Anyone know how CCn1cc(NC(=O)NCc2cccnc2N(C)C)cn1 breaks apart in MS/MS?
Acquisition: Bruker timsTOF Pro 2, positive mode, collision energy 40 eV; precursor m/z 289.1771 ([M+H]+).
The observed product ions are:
<m_z>65.039 92.050 94.065 108.068 108.081 110.036 118.065 121.076 123.092 135.093 138.067</m_z>
<relInt>2 51 3 5 3 6 3 3 38 100 19</relInt>
Ion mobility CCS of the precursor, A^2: 170.8
